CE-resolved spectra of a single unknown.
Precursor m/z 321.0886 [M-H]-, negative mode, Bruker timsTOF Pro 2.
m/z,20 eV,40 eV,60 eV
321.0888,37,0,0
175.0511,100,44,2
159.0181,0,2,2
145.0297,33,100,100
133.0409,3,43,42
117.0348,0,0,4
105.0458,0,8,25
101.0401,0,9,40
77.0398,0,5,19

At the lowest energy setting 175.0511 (C9H7N2O2-) is the base peak; at the highest, 145.0297 (C9H5O2-) is.
Q: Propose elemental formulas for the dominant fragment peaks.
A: 175.0511 C9H7N2O2-, 145.0297 C9H5O2-, 133.0409 C7H5N2O-, 105.0458 C6H5N2-, 101.0401 C8H5-, 77.0398 C6H5-
Q: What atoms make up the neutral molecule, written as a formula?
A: C18H14N2O4
Q: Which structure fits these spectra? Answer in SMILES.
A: CC(=O)Nc1ccc(NC(=O)c2cc(=O)c3ccccc3o2)cc1
Q: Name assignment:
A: N-(4-acetamidophenyl)-4-oxo-4H-chromene-2-carboxamide
